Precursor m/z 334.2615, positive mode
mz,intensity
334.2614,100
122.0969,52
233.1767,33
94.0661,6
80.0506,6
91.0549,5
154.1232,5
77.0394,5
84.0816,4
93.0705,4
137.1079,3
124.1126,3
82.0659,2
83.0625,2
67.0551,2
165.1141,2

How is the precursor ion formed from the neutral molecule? [M+H]+. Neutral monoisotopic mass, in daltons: 333.2529. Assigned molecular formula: C18H31N5O. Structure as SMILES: c1c(CN2CCC(NC3CCOCC3)CC2)nnn1C1CCCC1. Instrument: Bruker timsTOF Pro 2. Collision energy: stepped 20/40/60 eV. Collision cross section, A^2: 185.7.
